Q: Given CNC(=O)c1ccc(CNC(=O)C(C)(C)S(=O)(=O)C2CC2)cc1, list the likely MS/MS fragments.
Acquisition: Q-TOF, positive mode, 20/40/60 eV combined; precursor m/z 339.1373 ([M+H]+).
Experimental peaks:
91.0554 3
118.0421 3
120.0818 82
132.0455 7
148.0765 100
163.0875 16
308.0967 5
339.1389 16
CCS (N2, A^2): 176.5
